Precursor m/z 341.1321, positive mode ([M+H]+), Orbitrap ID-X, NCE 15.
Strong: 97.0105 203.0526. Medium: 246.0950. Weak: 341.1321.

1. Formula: C19H20N2O2S
2. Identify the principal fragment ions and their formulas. 246.0950 C14H16NOS+; 203.0526 C12H11OS+; 97.0105 C5H5S+
3. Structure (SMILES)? c1ccc(OCCNCc2ccc(OCc3cccs3)cc2)nc1
